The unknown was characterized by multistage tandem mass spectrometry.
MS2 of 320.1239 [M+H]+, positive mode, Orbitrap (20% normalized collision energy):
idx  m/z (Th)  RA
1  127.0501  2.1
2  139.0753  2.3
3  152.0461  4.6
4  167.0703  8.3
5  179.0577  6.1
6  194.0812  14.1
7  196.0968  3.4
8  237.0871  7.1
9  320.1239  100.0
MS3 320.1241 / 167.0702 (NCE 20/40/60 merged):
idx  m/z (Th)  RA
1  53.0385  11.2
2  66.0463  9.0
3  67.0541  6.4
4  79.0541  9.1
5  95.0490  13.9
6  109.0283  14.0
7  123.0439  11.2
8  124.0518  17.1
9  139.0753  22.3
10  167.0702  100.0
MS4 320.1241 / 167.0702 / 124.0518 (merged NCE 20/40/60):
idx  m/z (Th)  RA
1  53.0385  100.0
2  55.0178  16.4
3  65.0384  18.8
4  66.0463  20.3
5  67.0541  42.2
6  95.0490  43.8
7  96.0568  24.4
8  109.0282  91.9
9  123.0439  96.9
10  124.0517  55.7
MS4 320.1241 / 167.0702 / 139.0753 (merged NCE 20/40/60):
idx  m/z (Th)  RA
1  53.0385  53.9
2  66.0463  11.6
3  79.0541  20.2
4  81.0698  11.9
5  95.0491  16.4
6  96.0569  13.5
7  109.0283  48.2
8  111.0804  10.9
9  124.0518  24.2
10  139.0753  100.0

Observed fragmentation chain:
C15H18N3O5+, minus C6H7N3O2 gives C9H11O3+, minus C2H3O gives C7H8O2+
C15H18N3O5+, minus C6H7N3O2 gives C9H11O3+, minus CO gives C8H11O2+
Composition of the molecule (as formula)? C15H17N3O5. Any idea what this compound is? 5-methyl-N'-(2,4,5-trimethoxybenzylidene)-3-isoxazolecarbohydrazide. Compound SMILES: COc1cc(OC)c(OC)cc1C=NNC(=O)c1cc(C)on1.
